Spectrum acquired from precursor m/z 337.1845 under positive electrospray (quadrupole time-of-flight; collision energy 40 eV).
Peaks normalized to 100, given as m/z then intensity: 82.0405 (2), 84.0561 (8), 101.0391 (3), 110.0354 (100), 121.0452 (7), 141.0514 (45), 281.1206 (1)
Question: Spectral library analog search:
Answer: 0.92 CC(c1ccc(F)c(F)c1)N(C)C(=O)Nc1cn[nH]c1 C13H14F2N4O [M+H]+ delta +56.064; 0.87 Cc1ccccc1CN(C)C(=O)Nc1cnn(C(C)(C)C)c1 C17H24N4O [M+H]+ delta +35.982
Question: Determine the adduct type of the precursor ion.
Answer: [M+H]+
Question: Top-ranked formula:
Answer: C17H22F2N4O
Question: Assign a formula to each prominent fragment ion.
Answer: 141.0514 C8H7F2+; 121.0452 C8H6F+; 110.0354 C4H4N3O+; 84.0561 C3H6N3+
Question: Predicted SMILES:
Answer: CC(c1cc(F)ccc1F)N(C)C(=O)Nc1cnn(C(C)(C)C)c1
